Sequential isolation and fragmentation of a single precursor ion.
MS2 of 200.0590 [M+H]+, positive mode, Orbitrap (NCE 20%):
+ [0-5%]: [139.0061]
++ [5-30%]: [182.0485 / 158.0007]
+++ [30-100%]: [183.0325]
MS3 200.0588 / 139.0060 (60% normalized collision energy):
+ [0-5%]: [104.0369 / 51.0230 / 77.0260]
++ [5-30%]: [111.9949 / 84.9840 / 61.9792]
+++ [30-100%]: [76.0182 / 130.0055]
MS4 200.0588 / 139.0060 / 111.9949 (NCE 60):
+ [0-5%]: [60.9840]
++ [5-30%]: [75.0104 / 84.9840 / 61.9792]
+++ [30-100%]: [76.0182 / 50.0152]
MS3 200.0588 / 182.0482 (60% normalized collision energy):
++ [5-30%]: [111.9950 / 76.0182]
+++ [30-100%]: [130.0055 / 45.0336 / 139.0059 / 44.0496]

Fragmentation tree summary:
C8H11ClN3O+, minus C2H7NO gives C6H4ClN2+, minus CHN gives C5H3ClN+
C8H11ClN3O+, minus H2O gives C8H9ClN3+
- Candidate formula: C8H10ClN3O
- Which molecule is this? Lazabemide
- Output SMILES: NCCNC(=O)c1ccc(Cl)cn1
